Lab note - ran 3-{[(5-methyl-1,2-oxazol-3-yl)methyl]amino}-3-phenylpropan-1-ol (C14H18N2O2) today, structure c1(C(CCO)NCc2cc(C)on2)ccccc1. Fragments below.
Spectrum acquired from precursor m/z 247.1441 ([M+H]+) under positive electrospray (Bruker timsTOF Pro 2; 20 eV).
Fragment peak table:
pk 91.0545 93 <C7H7+>, pk 96.0448 3 <C5H6NO+>, pk 105.0702 77 <C8H9+>, pk 113.0713 100 <C5H9N2O+>, pk 117.0704 37 <C9H9+>, pk 135.0809 12 <C9H11O+>, pk 247.1445 2 <C14H19N2O2+>
Collision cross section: 158.1
